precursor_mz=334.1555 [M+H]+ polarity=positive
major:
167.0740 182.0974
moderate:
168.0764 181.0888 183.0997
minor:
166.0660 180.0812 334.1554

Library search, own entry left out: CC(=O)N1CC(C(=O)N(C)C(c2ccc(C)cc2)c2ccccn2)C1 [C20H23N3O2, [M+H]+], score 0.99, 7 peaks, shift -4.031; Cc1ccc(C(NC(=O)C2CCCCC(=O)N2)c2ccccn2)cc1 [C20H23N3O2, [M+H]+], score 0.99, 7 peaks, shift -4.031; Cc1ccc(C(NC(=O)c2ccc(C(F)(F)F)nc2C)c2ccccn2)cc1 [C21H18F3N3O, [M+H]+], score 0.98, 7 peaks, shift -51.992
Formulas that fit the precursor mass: C9H24FN5O5S (0.0 ppm), C20H19N3O2 (+1.5 ppm), C19H24ClNO2 (-4.0 ppm), C15H25FNO4P (-6.9 ppm), C15H17F2N7 (-9.4 ppm); 46 CHNOPSFCl formulas within 10 ppm
Identify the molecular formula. C20H19N3O2
Which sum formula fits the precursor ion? C20H20N3O2+
Which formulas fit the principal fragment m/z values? 182.0974 C13H12N+, 181.0888 C13H11N+, 167.0740 C12H9N+
Tentative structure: c1(C)cccc(C(NC(=O)c2cc(C3CC3)on2)c2ccccn2)c1
Proper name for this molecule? 5-cyclopropyl-N-[(3-methylphenyl)(pyridin-2-yl)methyl]-1,2-oxazole-3-carboxamide
MS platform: Bruker timsTOF Pro 2
Collision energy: stepped 20/40/60 eV
CCS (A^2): 187.6
